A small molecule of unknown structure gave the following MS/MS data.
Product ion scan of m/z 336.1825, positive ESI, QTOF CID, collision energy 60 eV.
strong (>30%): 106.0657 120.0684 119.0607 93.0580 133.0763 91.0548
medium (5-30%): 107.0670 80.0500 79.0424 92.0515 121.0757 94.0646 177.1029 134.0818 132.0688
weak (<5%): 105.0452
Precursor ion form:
[M+H]+
Empirical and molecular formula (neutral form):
C19H21N5O
Assigned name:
3-(1-benzyl-1H-1,2,4-triazol-5-yl)-4-[(pyridin-4-yl)methyl]morpholine
Structure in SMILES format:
c1ccc(Cn2ncnc2C2COCCN2Cc2ccncc2)cc1
